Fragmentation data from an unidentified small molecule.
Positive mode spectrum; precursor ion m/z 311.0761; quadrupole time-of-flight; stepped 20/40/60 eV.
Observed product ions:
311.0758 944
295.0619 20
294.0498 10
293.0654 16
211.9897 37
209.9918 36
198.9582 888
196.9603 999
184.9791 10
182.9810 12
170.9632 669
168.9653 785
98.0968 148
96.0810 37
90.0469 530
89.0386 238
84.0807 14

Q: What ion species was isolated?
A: [M+H]+
Q: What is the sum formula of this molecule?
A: C14H19BrN2O
Q: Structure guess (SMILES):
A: Cc1c(Br)cccc1C(=O)NCC1CCCNC1
Q: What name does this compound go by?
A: 3-bromo-2-methyl-N-[(piperidin-3-yl)methyl]benzamide
